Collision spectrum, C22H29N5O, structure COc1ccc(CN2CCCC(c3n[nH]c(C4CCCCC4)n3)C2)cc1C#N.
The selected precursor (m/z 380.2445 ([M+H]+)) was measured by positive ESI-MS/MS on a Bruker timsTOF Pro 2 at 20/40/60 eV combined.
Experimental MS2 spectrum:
(380.2452,79)(C22H30N5O+) (233.1768,11)(C13H21N4+) (178.1347,3)(C10H16N3+) (146.0608,100)(C9H8NO+) (119.0496,7)(C8H7O+) (118.0652,2)(C8H8N+) (91.0544,26)(C7H7+) (77.0386,2)(C6H5+)
CCS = 194.9
